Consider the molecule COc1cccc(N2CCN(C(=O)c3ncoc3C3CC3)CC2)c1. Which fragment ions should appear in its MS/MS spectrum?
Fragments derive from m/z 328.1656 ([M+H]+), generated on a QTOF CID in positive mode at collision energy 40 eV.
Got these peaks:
-----
(80.0504, 28) C5H6N+
(108.0452, 91) C6H6NO+
(135.0563, 15) C7H7N2O+
(135.0689, 5) C8H9NO+
(136.0403, 100) C7H6NO2+
(148.0767, 5) C9H10NO+
(150.0923, 16) C9H12NO+
(179.0825, 21) C9H11N2O2+
(190.1111, 15) C11H14N2O+
(191.1185, 6) C11H15N2O+
(205.0980, 14) C11H13N2O2+
(285.1241, 22) C16H17N2O3+
-----
CCS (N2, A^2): 184.4
